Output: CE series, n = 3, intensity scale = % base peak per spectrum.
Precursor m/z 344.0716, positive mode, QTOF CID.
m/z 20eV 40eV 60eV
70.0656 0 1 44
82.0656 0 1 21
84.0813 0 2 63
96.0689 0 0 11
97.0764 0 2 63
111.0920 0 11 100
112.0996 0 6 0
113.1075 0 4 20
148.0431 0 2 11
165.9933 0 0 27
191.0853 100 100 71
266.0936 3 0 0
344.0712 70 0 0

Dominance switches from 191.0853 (C7H15N2O2S+) to 111.0920 (C6H11N2+) across the collision energy range.
In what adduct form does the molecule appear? [M+H]+
Give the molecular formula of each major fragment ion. 191.0853 C7H15N2O2S+; 165.9933 C5H3F3NS+; 148.0431 C5H10NO2S+; 113.1075 C6H13N2+; 111.0920 C6H11N2+; 97.0764 C5H9N2+; 96.0689 C5H8N2+; 84.0813 C5H10N+
Formula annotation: C11H16F3N3O2S2
Suggested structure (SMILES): CC1CN(Cc2nc(C(F)(F)F)cs2)CCN1S(C)(=O)=O
